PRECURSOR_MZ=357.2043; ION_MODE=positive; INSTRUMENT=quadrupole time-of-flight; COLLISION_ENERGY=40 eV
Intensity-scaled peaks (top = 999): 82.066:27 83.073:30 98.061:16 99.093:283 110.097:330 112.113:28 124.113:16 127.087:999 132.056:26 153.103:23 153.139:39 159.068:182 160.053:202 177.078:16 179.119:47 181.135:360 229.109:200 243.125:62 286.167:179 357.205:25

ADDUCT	[M+H]+
FORMULA	C18H24N6O2
GROUPS	amide; lactam; tertiary amine; pyridine; piperidine; imidazole
SMILES	CN1CCC(N2CCC(NC(=O)c3ccnc4c3ncn4C)CC2)C1=O
